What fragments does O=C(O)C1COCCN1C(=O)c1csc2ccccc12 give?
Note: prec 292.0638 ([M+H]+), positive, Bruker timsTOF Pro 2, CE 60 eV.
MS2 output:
89.0396	100
133.0115	80
161.0059	36
Collision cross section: 162.0
